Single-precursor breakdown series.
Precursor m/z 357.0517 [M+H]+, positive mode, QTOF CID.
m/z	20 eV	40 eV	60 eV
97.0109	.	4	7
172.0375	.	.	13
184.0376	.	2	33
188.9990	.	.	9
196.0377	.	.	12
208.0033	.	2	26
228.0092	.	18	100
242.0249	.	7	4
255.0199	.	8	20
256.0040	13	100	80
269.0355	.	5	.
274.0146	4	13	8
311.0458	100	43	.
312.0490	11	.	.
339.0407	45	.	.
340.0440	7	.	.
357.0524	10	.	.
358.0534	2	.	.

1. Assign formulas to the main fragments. 339.0407 C15H10F3N2O2S+, 311.0458 C14H10F3N2OS+, 256.0040 C11H5F3NOS+, 255.0199 C11H6F3N2S+
2. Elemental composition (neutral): C15H11F3N2O3S
3. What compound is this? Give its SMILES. c1(C(=O)NC2(C(=O)O)CC2)csc(-c2cccc(C(F)(F)F)c2)n1
